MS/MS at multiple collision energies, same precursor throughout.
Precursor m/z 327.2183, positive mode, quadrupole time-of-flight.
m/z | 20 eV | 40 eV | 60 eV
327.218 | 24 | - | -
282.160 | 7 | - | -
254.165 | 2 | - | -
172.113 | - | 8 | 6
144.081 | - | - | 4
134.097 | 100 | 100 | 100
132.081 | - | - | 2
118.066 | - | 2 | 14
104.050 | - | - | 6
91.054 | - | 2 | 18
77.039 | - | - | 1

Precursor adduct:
[M+H]+
Q: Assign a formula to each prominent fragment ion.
134.097 C9H12N+, 118.066 C8H8N+, 91.054 C7H7+
Formula:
C19H26N4O
Structure, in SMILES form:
Cc1cnn(C2CCCN(C(=O)C(c3ccccc3)N(C)C)C2)c1
Can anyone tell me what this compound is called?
2-(dimethylamino)-1-[3-(4-methyl-1H-pyrazol-1-yl)piperidin-1-yl]-2-phenylethan-1-one
